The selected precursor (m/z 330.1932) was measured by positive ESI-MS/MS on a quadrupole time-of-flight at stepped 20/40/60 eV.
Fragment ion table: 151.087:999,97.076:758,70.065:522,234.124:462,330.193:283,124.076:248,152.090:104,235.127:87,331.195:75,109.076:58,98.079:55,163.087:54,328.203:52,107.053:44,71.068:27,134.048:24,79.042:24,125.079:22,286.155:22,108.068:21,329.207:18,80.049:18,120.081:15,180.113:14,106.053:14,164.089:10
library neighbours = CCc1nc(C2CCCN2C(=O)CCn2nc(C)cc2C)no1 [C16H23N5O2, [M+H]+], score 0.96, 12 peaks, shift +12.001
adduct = [M+H]+
candidate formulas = C17H23N5O2 (+2.3 ppm), C11H25F2N5O4 (-4.7 ppm), C14H27N5O2S (-8.0 ppm); 27 CHNOPSFCl formulas within 10 ppm
formula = C17H23N5O2
fragments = 234.124 C12H16N3O2+; 151.087 C8H11N2O+; 124.076 C7H10NO+; 97.076 C5H9N2+; 70.065 C4H8N+
groups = amide, pyrrolidine, pyrazole
name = 1-[2-(5-cyclopropyl-1,2,4-oxadiazol-3-yl)pyrrolidin-1-yl]-3-(3,5-dimethyl-1H-pyrazol-1-yl)propan-1-one
smiles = Cc1cc(C)n(CCC(=O)N2CCCC2c2noc(C3CC3)n2)n1
